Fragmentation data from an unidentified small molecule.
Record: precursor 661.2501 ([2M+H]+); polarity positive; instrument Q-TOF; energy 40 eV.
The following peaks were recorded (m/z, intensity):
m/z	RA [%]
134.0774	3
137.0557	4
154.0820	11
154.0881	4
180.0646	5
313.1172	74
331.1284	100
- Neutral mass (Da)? 330.1191
- What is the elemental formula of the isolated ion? C30H35F6N4O6+
- Calculated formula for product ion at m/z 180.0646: C9H10NO3+
- Neutral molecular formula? C15H17F3N2O3
- Identify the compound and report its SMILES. O=C(O)c1cccc(CNC(=O)N2CCCC(C(F)(F)F)C2)c1
